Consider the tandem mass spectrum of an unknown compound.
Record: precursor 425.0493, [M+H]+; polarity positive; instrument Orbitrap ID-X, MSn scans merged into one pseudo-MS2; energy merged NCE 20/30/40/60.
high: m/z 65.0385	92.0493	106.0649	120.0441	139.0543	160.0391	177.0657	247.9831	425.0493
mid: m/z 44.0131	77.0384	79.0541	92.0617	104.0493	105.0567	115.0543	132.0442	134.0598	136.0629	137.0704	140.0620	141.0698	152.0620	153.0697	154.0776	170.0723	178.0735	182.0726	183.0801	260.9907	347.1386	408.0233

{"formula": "C21H17BrN2O3", "groups": "amide, benzene ring, aryl bromide", "smiles": "NC(=O)c1ccc(NC(=O)COc2ccc(-c3ccccc3)cc2Br)cc1", "name": "4-({[(3-bromobiphenyl-4-yl)oxy]acetyl}amino)benzamide"}
